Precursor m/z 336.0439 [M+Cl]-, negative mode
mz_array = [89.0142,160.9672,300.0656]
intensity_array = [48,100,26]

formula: C13H17Cl2N3O
precursor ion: C13H17Cl3N3O-
smiles: c1c(NC(=O)NC2CCCCCC2)cc(Cl)nc1Cl
name: N-cycloheptyl-N'-(2,6-dichloro-4-pyridinyl)urea
instrument: Orbitrap ID-X, MSn scans merged into one pseudo-MS2
collision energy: merged NCE 15/20/40/60
